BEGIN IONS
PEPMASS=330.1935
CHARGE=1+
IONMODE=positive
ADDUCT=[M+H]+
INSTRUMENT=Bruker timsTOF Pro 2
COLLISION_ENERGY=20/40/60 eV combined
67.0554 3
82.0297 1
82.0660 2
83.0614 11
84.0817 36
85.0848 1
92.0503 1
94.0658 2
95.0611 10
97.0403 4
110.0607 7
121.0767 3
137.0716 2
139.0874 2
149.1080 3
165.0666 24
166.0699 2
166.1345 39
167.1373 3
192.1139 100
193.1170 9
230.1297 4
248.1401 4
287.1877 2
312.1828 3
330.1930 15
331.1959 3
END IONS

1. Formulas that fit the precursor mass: C9H25ClFN9O (+2.3 ppm), C17H23N5O2 (+3.2 ppm), C11H28ClN5O4 (+9.8 ppm); 25 CHNOPSFCl formulas within 10 ppm
2. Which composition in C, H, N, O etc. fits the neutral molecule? C17H23N5O2
3. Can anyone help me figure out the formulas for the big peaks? 192.1139 C10H14N3O+; 166.1345 C9H16N3+; 165.0666 C8H9N2O2+; 110.0607 C6H8NO+; 97.0403 C4H5N2O+; 95.0611 C5H7N2+; 84.0817 C5H10N+; 83.0614 C4H7N2+
4. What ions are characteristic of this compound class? 84.0817 = tetrahydropyridinium (piperidine type)
5. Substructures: urea; piperidine; pyrazole
6. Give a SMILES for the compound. Cc1cnn(C2CCCN(C(=O)Nc3c(C)noc3C3CC3)C2)c1
